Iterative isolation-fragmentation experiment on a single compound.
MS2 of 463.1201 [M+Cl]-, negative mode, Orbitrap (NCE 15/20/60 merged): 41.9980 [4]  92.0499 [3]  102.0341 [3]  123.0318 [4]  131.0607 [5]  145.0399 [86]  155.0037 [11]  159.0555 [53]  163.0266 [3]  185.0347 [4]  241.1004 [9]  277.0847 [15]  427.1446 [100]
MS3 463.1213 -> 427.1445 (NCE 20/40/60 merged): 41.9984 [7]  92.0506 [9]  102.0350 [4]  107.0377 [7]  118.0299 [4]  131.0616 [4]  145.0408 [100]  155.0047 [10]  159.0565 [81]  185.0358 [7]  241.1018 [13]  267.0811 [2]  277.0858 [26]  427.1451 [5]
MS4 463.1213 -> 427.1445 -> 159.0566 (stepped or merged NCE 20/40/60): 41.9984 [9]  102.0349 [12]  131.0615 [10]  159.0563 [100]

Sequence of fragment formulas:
C21H24ClN4O4S- -(ClH)-> C21H23N4O4S- -(C12H16N2O3S)-> C9H7N2O-
Formula	C21H24N4O4S
Name	N-{4-[butyl(methyl)sulfamoyl]phenyl}-2-(4-oxoquinazolin-3(4H)-yl)acetamide
Smiles	CCCCN(C)S(=O)(=O)c1ccc(NC(=O)Cn2cnc3ccccc3c2=O)cc1
